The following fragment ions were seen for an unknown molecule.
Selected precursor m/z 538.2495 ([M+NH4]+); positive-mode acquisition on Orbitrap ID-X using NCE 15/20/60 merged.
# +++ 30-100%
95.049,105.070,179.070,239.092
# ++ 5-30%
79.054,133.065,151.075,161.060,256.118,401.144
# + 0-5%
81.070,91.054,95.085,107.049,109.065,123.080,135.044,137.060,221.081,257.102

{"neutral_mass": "520.2156", "formula": "C23H36O13", "class": "Prenol lipids / Terpene glycosides", "groups": "ester; alcohol; glycoside", "smiles": "CC(=O)OCC1(O)C(O)CC2C(COC3OC(CO)C(O)C(O)C3O)=COC(OC(=O)CC(C)C)C21"}
